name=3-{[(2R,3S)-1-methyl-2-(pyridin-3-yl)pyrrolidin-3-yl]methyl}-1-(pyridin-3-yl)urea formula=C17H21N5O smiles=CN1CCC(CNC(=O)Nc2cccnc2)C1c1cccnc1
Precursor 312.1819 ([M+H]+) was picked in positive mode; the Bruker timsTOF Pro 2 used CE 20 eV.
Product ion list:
312.182 (114), 192.150 (999), 175.124 (53), 163.124 (98), 161.108 (41), 121.040 (576)
CCS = 176.7
